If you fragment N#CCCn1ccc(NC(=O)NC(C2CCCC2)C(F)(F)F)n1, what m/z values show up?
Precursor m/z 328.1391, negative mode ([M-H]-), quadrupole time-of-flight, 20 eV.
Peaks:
82.0416; 100 | 108.0209; 66 | 172.0581; 10 | 192.0640; 22 | 215.0940; 23 | 235.0983; 5 | 235.1020; 2 | 255.1063; 52 | 275.1126; 43
Ion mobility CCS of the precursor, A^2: 178.8
